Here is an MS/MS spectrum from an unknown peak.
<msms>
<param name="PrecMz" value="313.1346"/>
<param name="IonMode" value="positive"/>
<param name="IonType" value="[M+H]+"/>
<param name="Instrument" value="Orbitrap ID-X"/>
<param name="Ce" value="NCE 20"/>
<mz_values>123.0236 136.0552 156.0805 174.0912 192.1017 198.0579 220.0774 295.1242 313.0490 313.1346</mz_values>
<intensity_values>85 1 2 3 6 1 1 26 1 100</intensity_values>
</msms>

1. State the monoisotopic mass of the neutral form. 312.1274
2. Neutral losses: H2O (water) to 295.1242
3. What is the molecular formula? C18H17FN2O2
4. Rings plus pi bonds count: 11
5. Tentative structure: C(NC(=O)c1ccccc1F)C1CC(=O)N(c2ccccc2)C1
